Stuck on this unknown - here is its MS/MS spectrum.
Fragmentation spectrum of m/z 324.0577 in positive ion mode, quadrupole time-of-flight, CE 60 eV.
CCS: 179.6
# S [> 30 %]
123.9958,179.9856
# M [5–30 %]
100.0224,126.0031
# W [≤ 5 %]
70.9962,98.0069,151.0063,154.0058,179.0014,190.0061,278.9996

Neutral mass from [M+H]+: 324.0577 - 1.0073 = 323.0504 Da.
Accurate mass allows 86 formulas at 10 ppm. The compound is C14H14ClN3O2S (+2.8 ppm, 9 rings plus double bonds).
Fragment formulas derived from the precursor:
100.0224 C4H6NS+, loss of C10H9ClN2O2
98.0069 C4H4NS+, loss of C10H11ClN2O2
The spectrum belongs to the C14H14ClN3O2S compound c1cc(NC(=O)c2scnc2C)c(C(=O)NCC)cc1Cl.
